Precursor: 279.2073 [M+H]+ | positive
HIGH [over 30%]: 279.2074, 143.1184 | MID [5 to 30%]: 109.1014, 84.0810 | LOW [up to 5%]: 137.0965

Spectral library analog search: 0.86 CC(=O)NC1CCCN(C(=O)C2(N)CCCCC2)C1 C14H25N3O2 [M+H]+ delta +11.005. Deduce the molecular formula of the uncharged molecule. C16H26N2O2. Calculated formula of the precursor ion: C16H27N2O2+. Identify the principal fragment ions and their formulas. 143.1184 C7H15N2O+, 109.1014 C8H13+, 84.0810 C5H10N+. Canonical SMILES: CC(=O)NC1CCN(C(=O)CC2CC3CCC2C3)CC1. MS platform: Bruker timsTOF Pro 2. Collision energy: 20 eV. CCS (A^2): 169.7.
